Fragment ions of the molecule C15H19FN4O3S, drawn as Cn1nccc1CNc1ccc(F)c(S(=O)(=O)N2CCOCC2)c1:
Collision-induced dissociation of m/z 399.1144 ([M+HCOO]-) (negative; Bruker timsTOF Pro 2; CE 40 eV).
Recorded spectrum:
m/z|Intensität|Zuordnung
353.1091|100|C15H18FN4O3S-
271.0557|87|C11H12FN2O3S-
251.0517|9|
244.0444|4|C10H11FNO3S-
207.0906|8|
203.0857|46|
202.0805|4|
186.0026|20|C7H5FNO2S-
184.9963|4|
182.9986|12|
150.0228|74|C4H8NO3S-
137.0272|6|
135.0309|19|
122.0405|22|C7H5FN-
119.0344|4|
81.0453|34|C4H5N2-
Collision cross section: 185.7
